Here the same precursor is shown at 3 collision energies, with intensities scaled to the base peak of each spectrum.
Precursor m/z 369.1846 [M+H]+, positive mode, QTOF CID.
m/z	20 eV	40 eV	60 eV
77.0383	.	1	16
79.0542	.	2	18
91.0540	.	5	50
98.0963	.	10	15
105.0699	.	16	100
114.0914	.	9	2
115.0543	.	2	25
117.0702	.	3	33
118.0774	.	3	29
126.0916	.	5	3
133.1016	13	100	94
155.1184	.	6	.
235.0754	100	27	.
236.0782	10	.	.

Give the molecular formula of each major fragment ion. 133.1016 C10H13+; 118.0774 C9H10+; 117.0702 C9H9+; 115.0543 C9H7+; 98.0963 C6H12N+; 79.0542 C6H7+; 77.0383 C6H5+
What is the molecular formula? C18H28N2O4S
Output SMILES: O=S(=O)(NCC(=O)N1CC(C)OC(C)C1)c1c(C)c(C)cc(C)c1C
What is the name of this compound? N-[2-(2,6-dimethylmorpholin-4-yl)-2-oxoethyl]-2,3,5,6-tetramethylbenzene-1-sulfonamide
